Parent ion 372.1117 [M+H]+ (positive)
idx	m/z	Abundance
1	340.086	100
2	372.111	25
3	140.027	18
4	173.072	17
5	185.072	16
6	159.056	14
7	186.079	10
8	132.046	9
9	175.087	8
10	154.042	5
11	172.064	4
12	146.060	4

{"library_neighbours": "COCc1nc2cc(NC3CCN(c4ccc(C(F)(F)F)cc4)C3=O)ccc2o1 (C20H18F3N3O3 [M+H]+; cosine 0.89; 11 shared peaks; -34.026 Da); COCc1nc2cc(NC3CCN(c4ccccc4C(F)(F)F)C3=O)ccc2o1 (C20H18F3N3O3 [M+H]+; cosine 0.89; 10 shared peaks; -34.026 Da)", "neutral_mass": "371.1037", "formula": "C19H18ClN3O3", "smiles": "COCc1nc2cc(NC3CCN(c4ccc(Cl)cc4)C3=O)ccc2o1", "instrument": "Bruker timsTOF Pro 2", "collision_energy": "20/40/60 eV combined", "ccs": "196.5"}
